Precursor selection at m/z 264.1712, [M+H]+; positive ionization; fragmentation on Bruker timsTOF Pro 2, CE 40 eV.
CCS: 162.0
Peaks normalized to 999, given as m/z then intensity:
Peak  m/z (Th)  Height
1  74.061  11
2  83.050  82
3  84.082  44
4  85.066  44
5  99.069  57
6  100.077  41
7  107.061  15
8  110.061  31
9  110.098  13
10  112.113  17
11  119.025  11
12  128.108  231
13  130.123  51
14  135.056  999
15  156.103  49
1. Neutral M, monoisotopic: 263.1634
2. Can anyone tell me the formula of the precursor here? C14H22N3O2+
3. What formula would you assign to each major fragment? 156.103 C8H14NO2+, 135.056 C7H7N2O+, 130.123 C7H16NO+, 128.108 C7H14NO+, 99.069 C5H9NO+, 85.066 C5H9O+, 84.082 C5H10N+, 83.050 C5H7O+
4. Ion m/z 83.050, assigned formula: C5H7O+
5. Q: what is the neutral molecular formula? C14H21N3O2
6. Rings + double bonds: 6
7. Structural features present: urea, pyridine
8. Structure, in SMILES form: O=C(Nc1ccncc1C)N(CC)CC1CCCO1
